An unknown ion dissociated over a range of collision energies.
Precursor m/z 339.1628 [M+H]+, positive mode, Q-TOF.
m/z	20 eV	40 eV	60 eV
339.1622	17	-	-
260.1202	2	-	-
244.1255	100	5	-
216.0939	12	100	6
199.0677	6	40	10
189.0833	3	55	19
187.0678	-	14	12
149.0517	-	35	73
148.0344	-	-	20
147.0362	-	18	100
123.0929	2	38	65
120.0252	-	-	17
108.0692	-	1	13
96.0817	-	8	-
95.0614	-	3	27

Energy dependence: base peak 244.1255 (C14H15FN3+) at low CE -> 147.0362 (C8H4FN2+) at high CE.
What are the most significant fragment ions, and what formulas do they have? 244.1255 C14H15FN3+; 216.0939 C12H11FN3+; 199.0677 C12H8FN2+; 189.0833 C11H10FN2+; 187.0678 C11H8FN2+; 149.0517 C8H6FN2+; 147.0362 C8H4FN2+; 120.0252 C7H3FN+. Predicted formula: C19H19FN4O. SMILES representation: CCN(C(=O)C1CCN(c2ccc(C#N)cc2F)C1)c1ccncc1.
